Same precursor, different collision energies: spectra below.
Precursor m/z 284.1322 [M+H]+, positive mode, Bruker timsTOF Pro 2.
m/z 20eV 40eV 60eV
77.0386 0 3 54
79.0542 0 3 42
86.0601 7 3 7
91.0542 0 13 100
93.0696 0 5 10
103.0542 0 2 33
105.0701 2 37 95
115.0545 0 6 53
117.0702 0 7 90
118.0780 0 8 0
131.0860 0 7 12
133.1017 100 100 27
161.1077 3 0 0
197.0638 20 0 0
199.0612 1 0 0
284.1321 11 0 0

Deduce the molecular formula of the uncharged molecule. C14H21NO3S. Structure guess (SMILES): Cc1cc(S(=O)(=O)N2CCOCC2)c(C)c(C)c1C.
